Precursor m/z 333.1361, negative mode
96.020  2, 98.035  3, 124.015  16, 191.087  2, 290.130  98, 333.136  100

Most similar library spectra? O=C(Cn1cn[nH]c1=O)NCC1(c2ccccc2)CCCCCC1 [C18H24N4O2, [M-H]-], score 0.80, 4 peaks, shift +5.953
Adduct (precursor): [M-H]-
Composition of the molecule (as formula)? C19H18N4O2
Main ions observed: 124.015 C4H2N3O2-
Molecular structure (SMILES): O=C(Cn1cn[nH]c1=O)N1Cc2ccccc2C(c2ccccc2)C1
Instrument: Bruker timsTOF Pro 2
Collision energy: 20 eV
CCS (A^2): 179.9
